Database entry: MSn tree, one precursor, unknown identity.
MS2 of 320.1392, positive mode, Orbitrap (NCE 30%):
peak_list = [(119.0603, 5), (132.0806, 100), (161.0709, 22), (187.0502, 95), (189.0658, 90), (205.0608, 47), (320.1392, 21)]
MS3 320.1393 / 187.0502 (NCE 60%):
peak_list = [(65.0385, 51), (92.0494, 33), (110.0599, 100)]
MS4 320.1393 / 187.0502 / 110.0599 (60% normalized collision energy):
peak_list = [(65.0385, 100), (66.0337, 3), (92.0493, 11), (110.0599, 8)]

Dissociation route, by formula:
C19H18N3O2+, minus C9H11N gives C10H7N2O2+
Adduct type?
[M+H]+
Predicted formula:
C19H17N3O2
What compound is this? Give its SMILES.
Cc1ccc2ncc(C(=O)N3CCc4ccccc4C3)c(=O)n2c1
